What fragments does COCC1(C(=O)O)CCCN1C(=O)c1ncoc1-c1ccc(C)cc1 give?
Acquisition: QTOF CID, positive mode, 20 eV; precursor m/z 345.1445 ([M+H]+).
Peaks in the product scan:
M/Z	rel. int.	annotation
186.0552	1.00	C11H8NO2+
313.1185	0.98	C17H17N2O4+
299.1392	0.80	C17H19N2O3+
114.0919	0.33	C6H12NO+
345.1451	0.24	C18H21N2O5+
267.1134	0.19	C16H15N2O2+
158.0607	0.04	C10H8NO+
130.0659	0.02	C9H8N+
Collision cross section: 177.6
